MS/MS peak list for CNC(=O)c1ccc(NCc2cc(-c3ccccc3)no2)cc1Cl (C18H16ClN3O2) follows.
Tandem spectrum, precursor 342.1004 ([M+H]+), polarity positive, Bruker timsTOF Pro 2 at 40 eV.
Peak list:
77.039 7
91.055 4
103.055 17
104.051 15
105.034 4
118.065 7
130.066 26
131.063 12
140.027 21
146.060 13
158.061 32
166.006 42
197.048 100
248.094 4
255.068 5
283.064 13
Collision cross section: 188.7
